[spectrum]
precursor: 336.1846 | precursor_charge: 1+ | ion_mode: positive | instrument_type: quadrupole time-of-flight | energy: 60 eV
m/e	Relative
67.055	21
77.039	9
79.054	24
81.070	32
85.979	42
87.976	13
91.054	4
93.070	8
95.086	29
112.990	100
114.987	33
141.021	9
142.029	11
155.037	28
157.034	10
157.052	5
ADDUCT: [M+H]+
NEUTRAL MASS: 335.1764
FRAGMENTS: 112.990 C4H2ClN2+, 95.086 C7H11+, 81.070 C6H9+
FORMULA: C18H26ClN3O
GROUPS: amide, pyrimidine, aryl chloride
SMILES: CC(C)c1ncc(Cl)c(C(=O)N2CCCCC3CCCCC32)n1
